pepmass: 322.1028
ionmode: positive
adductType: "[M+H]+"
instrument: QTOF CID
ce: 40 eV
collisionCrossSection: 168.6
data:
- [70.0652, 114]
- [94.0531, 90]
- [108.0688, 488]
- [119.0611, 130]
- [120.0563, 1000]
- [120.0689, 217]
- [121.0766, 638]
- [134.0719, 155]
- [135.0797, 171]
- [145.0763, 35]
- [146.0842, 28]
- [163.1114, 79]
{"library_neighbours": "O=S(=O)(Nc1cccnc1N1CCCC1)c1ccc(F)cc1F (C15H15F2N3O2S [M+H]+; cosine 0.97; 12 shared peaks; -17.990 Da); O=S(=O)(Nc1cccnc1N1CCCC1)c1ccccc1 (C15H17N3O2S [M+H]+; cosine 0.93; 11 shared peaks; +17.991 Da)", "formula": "C15H16FN3O2S", "precursor_ion": "C15H17FN3O2S+", "fragments": "145.0763 C9H9N2+, 94.0531 C5H6N2+, 70.0652 C4H8N+", "diagnostic_ions": "70.0652 = pyrrolinium (proline/pyrrolidine immonium)", "smiles": "O=S(=O)(Nc1cccnc1N1CCCC1)c1cccc(F)c1", "name": "3-fluoro-N-[2-(pyrrolidin-1-yl)pyridin-3-yl]benzene-1-sulfonamide"}
